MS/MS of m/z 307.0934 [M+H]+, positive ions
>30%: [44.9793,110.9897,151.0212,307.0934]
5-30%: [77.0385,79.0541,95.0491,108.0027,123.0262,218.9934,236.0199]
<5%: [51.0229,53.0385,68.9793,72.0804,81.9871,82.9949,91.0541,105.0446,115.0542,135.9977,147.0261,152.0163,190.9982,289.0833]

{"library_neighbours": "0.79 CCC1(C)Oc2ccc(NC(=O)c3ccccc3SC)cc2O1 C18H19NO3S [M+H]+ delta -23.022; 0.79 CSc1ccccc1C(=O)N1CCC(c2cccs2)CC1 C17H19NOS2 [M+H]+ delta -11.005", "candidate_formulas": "C9H17F3N2O4S (0.0 ppm), C15H18N2OS2 (+0.2 ppm), C10H11ClN10 (+1.5 ppm), C11H21ClF2O3S (-2.2 ppm), C9H15ClF4N4O (-3.0 ppm); 29 CHNOPSFCl formulas within 5 ppm", "formula": "C15H18N2OS2", "fragments": "151.0212 C8H7OS+, 123.0262 C7H7S+, 44.9793 CHS+", "smiles": "CSc1ccccc1C(=O)Nc1nc(C(C)(C)C)cs1", "instrument": "Orbitrap ID-X, MSn scans merged into one pseudo-MS2", "collision_energy": "merged NCE 20/30/40/60"}
